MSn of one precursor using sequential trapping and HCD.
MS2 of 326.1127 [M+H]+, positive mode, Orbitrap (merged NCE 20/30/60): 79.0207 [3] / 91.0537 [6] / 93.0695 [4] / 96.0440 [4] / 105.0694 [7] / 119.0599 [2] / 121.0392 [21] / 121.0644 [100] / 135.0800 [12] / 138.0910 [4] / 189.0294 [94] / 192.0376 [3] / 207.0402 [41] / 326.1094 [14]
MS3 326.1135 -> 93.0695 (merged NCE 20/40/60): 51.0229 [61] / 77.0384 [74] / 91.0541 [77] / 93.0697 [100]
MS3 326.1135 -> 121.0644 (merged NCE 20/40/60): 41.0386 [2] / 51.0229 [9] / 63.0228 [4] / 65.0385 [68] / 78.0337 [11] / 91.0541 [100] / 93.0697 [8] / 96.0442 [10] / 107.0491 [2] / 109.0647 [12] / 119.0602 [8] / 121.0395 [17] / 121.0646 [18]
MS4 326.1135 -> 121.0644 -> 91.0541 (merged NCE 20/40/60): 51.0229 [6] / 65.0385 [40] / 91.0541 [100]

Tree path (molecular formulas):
C17H16N3O4+ -(C10H7N3O4)-> C7H9+
C17H16N3O4+ -(C9H7N3O3)-> C8H9O+ -(CH2O)-> C7H7+
1. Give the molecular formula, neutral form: C17H15N3O4
2. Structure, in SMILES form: COc1ccccc1CNC(=O)c1c(O)nc2ccccn2c1=O
